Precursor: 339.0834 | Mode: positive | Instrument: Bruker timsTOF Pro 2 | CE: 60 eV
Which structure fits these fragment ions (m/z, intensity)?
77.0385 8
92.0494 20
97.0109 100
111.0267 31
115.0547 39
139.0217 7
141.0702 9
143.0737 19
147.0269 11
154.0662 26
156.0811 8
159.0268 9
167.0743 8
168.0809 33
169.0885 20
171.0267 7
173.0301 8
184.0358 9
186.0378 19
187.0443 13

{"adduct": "[M+H]+", "neutral_mass": "338.0759", "precursor_ion": "C15H19N2O3S2+", "fragments": "111.0267 C6H7S+; 97.0109 C5H5S+; 92.0494 C6H6N+", "diagnostic_ions": "77.0385 = phenyl", "formula": "C15H18N2O3S2", "rdbe": "8", "groups": "amide; sulfonamide; benzene ring; thiophene", "smiles": "O=S(=O)(c1cccc(NC(=O)CCc2ccsc2)c1)N(C)C"}
